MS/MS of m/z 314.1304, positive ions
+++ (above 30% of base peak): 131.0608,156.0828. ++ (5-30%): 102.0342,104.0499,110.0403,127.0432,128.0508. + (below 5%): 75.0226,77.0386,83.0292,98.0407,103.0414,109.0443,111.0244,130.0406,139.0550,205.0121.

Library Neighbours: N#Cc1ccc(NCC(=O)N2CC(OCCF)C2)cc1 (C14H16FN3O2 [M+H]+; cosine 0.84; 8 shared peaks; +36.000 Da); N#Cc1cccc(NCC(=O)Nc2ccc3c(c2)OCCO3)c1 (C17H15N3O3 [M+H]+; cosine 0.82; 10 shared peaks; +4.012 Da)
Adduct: [M+H]+
Formula: C17H16FN3O2
Fragments: 156.0828 C8H11FNO+, 131.0608 C8H7N2+, 127.0432 C6H6FNO+
Diagnostic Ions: 77.0386 = phenyl
Groups: amide, aniline nitrogen, nitrile, benzene ring, aryl fluoride
Name: 2-[(4-cyanophenyl)amino]-N-(2-ethoxy-4-fluorophenyl)acetamide
Smiles: CCOc1cc(F)ccc1NC(=O)CNc1ccc(C#N)cc1
Instrument: Bruker timsTOF Pro 2
Collision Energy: 20/40/60 eV combined
Ccs: 179.1
